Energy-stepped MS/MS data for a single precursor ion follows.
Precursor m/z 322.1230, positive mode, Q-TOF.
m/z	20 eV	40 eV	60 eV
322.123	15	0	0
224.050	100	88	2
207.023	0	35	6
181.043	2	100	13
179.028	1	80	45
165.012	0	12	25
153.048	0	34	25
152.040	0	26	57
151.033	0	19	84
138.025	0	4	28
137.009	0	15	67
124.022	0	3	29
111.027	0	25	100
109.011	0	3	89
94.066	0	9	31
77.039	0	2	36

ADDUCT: [M+H]+
FRAGMENTS: 224.050 C9H10N3O2S+, 207.023 C9H7N2O2S+, 181.043 C8H9N2OS+, 179.028 C8H7N2OS+, 165.012 C7H5N2OS+, 153.048 C7H9N2S+, 152.040 C7H8N2S+, 151.033 C7H7N2S+
FORMULA: C15H19N3O3S
SMILES: CCC(C)CC(=O)Nc1nc(-c2cc(C(N)=O)oc2C)cs1
